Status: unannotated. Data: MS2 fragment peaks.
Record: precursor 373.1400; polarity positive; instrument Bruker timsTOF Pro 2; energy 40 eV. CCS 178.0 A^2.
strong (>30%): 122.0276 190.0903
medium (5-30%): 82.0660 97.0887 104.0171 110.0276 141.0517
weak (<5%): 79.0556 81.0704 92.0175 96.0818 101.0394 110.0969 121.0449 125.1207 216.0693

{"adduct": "[M+H]+", "neutral_mass": "372.1319", "precursor_ion": "C17H23F2N2O3S+", "formula": "C17H22F2N2O3S", "rdbe": "7", "groups": "urea; benzene ring; aryl fluoride", "smiles": "c1(C(C)NC(=O)N2CCC3(CCC3)S(=O)(=O)CC2)cccc(F)c1F", "name": "N-[1-(2,3-difluorophenyl)ethyl]-5,5-dioxo-5lambda6-thia-8-azaspiro[3.6]decane-8-carboxamide"}
